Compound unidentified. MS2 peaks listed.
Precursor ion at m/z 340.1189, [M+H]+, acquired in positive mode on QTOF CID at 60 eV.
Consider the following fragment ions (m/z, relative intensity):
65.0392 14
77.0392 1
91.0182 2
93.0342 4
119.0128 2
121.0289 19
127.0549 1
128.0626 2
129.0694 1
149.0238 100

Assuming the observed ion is [M+H]+, M is 340.1189 - 1.0073 = 339.1116 Da.
Candidate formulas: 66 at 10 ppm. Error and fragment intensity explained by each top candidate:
C16H18FNO6 -0.6 ppm, 100%
C12H17N7O3S +0.8 ppm, 100%
C19H17NO5 +2.8 ppm, 100%
Tie-break: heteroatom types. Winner C19H17NO5 (+2.8 ppm, RDBE 12); runner-up C16H18FNO6 needs more element kinds.
Formulas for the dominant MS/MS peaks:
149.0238 C8H5O3+, loss of C11H13NO2
121.0289 C7H5O2+, loss of C12H13NO3
93.0342 C6H5O+, loss of C13H13NO4
65.0392 C5H5+, loss of C14H13NO5
The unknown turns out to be (3S,4R)-1-(1,3-dioxaindane-4-carbonyl)-4-phenylpyrrolidine-3-carboxylic acid; its formula is C19H17NO5 and its SMILES is O=C(O)C1CN(C(=O)c2cccc3c2OCO3)CC1c1ccccc1.
Some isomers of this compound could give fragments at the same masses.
